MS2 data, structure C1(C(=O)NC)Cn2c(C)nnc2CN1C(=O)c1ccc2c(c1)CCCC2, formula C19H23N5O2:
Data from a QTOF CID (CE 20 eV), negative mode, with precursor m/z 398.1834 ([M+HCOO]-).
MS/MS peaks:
m/z,int
163.062,0.106
257.130,0.633
295.158,0.022
352.178,1.000
CCS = 194.4
